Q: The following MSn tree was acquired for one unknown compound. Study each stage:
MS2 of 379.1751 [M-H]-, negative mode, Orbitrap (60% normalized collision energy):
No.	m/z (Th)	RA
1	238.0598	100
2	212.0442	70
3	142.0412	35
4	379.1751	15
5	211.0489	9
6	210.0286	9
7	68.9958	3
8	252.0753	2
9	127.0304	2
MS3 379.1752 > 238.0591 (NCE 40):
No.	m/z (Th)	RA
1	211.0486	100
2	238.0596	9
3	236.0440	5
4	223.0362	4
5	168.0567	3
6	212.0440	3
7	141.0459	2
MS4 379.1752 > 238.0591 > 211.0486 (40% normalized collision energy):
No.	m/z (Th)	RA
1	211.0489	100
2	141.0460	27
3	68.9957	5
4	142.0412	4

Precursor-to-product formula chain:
C19H22F3N4O- -(C8H15NO)-> C11H7F3N3- -(CHN)-> C10H6F3N2-
FORMULA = C19H23F3N4O
SMILES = FC(F)(F)c1nc(NC2CCN(CC3CCCO3)CC2)c2ccccc2n1
